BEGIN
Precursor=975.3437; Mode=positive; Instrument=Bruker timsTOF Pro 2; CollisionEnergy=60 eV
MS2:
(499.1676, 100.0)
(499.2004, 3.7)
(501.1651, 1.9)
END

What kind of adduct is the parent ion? [2M+Na]+
From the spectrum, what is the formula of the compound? C27H28N2O4S
